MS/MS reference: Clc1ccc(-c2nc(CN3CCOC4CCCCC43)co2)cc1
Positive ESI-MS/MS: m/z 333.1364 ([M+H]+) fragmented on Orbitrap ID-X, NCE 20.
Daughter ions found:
137.0154 39
140.1071 28
164.0262 73
192.0212 553
333.1365 999
